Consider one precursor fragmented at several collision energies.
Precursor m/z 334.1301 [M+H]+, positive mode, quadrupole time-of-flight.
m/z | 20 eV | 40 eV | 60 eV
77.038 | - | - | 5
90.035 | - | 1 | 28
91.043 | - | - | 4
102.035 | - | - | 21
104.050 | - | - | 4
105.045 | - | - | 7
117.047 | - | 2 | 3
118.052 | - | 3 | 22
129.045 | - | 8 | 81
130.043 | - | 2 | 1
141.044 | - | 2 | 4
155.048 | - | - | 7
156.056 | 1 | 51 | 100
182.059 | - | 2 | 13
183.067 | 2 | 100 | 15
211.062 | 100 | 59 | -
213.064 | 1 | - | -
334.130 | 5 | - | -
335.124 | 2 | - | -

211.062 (C11H7N4O+) dominates at low energy and 156.056 (C9H6N3+) at high energy.
Formula: C18H15N5O2
Smiles: COc1ccccc1NC(=O)c1cccc(-n2ncc(C#N)c2N)c1
Name: 3-(5-amino-4-cyano-1H-pyrazol-1-yl)-N-(2-methoxyphenyl)benzamide
